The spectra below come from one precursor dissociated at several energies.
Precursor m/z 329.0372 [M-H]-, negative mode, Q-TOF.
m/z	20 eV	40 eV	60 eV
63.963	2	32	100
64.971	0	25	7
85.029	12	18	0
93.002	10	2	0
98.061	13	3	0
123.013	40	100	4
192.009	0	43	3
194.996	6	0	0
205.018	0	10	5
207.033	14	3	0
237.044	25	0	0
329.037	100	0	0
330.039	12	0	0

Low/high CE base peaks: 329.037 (C13H14ClN2O4S-) / 63.963 (O2S-).
Identify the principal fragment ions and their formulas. 207.033 C10H8ClN2O-; 123.013 C3H7O3S-; 93.002 C2H5O2S-; 64.971 HO2S-; 63.963 O2S-. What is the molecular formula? C13H15ClN2O4S. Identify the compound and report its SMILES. CC(c1nc(-c2ccc(Cl)cc2)no1)S(=O)(=O)CCCO. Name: 3-{1-[3-(4-chlorophenyl)-1,2,4-oxadiazol-5-yl]ethanesulfonyl}propan-1-ol.
